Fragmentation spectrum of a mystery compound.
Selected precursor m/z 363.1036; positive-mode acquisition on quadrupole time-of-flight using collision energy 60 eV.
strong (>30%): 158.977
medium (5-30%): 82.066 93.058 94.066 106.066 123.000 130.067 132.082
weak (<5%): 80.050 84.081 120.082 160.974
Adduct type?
[M+H]+
What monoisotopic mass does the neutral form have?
362.0953
Best-matching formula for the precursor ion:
C19H21Cl2N2O+
Lost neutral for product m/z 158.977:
C12H16N2O
Q: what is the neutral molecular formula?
C19H20Cl2N2O
Elucidated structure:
O=C(Cc1c(Cl)cccc1Cl)N1CCC(Cc2ccncc2)CC1
